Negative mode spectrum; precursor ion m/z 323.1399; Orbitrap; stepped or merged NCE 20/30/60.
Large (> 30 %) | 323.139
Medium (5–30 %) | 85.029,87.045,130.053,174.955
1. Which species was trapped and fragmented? [M-H]-
2. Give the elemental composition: C19H20N2O3
3. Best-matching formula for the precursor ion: C19H19N2O3-
4. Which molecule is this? Bindarit
5. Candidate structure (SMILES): CC(C)(OCc1nn(Cc2ccccc2)c2ccccc12)C(=O)O
